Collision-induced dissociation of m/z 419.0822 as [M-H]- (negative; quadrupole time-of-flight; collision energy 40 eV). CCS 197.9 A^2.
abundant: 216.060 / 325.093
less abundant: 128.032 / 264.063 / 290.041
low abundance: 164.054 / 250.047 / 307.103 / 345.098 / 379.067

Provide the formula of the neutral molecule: C19H18F2N4OS2
Enter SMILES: Nc1nc(SCC(=O)Nc2c(F)cccc2F)nc2sc3c(c12)CCCCC3
